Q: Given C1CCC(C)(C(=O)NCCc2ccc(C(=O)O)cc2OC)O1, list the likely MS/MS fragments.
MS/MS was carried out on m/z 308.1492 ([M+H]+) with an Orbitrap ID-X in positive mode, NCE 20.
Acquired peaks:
Intense: [85.0645 [C5H9O+]]
Moderate: [179.0701 [C10H11O3+]	196.0965 [C10H14NO3+]	308.1491 [C16H22NO5+]]
Faint: [43.0178 [C2H3O+]]
